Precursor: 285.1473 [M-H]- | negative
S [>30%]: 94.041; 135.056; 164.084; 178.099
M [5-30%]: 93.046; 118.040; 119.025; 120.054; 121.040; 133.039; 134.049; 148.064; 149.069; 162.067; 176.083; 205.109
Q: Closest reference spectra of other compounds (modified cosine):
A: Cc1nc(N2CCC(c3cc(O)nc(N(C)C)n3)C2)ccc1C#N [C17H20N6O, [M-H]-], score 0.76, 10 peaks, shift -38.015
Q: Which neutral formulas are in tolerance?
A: C14H18N6O (+1.3 ppm), C10H23FN2O6 (+2.0 ppm), C13H22F4O2 (-3.6 ppm), C13H23ClN4O (-5.1 ppm); 19 CHNOPSFCl formulas within 10 ppm
Q: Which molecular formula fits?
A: C14H18N6O
Q: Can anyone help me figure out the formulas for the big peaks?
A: 178.099 C9H12N3O-; 135.056 C7H7N2O-; 94.041 C4H4N3-
Q: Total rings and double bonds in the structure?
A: 9
Q: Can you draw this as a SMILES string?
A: n1ccnc(N2CCC(c3cc(O)nc(N(C)C)n3)C2)c1
Q: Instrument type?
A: Bruker timsTOF Pro 2
Q: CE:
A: 60 eV
Q: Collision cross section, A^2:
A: 174.4
